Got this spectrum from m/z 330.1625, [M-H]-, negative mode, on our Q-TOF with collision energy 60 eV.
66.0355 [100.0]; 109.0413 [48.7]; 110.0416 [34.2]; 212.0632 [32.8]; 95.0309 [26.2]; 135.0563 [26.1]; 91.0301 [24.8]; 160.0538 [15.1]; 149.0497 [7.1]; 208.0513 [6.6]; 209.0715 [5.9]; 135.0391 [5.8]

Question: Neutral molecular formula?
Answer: C18H22FN3O2
Question: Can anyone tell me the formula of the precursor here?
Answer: C18H21FN3O2-
Question: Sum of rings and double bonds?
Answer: 9
Question: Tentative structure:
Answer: CC(NC(=O)c1ccc[nH]1)c1cc(F)ccc1N1CCC(O)CC1
Question: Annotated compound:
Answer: N-{1-[5-fluoro-2-(4-hydroxypiperidin-1-yl)phenyl]ethyl}-1H-pyrrole-2-carboxamide
